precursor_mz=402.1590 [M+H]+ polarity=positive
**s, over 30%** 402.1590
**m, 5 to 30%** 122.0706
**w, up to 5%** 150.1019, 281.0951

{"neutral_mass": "401.1522", "formula": "C19H23N5O3S", "smiles": "O=C1c2ccccc2S(=O)(=O)N1CCCCN1CCN(c2ncccn2)CC1", "name": "Ipsapirone", "instrument": "Orbitrap ID-X", "collision_energy": "20% (normalized)"}
